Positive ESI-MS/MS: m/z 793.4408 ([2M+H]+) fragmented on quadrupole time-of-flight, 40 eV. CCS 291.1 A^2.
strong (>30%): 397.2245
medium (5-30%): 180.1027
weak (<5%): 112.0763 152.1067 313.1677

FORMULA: C22H28N4O3
NAME: N-[4-(5-tert-butyl-1,2,4-oxadiazol-3-yl)phenyl]-1-cyclopropanecarbonylpiperidine-4-carboxamide
SMILES: n1oc(C(C)(C)C)nc1-c1ccc(NC(=O)C2CCN(C(=O)C3CC3)CC2)cc1
